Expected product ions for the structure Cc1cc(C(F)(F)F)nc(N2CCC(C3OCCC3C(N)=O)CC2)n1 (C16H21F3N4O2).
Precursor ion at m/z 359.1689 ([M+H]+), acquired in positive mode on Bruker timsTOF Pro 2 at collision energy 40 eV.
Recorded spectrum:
[
#1 91.0553 ... 3
#2 119.0866 ... 3
#3 135.0817 ... 3
#4 147.0814 ... 2
#5 152.1079 ... 4
#6 170.0537 ... 2
#7 170.1185 ... 2 C9H16NO2+
#8 178.0597 ... 3 C6H7F3N3+
#9 190.0593 ... 100 C7H7F3N3+
#10 204.0753 ... 8 C8H9F3N3+
#11 216.0750 ... 5 C9H9F3N3+
#12 242.0910 ... 6 C11H11F3N3+
#13 244.1068 ... 2 C11H13F3N3+
#14 254.0906 ... 3 C12H11F3N3+
#15 256.1063 ... 11 C12H13F3N3+
#16 296.1373 ... 3 C15H17F3N3+
#17 314.1478 ... 3 C15H19F3N3O+
#18 324.1329 ... 5 C16H17F3N3O+
#19 342.1437 ... 8 C16H19F3N3O2+
]
Collision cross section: 175.2
